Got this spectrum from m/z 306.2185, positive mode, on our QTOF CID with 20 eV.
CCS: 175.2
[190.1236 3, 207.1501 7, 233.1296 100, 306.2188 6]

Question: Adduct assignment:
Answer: [M+H]+
Question: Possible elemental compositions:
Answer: C14H28FN3O3 (-0.8 ppm), C15H32NO3P (-2.5 ppm), C17H27N3O2 (+2.9 ppm), C16H32ClNO2 (-3.1 ppm), C12H28ClN7 (+5.7 ppm); 9 CHNOPSFCl formulas within 10 ppm
Question: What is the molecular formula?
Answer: C17H27N3O2
Question: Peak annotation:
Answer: 233.1296 C13H17N2O2+, 207.1501 C12H19N2O+, 190.1236 C12H16NO+
Question: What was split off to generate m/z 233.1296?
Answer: C4H11N
Question: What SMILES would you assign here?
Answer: CCC(C)NC(=O)NCC1CCN(c2cccc(OC)c2)C1
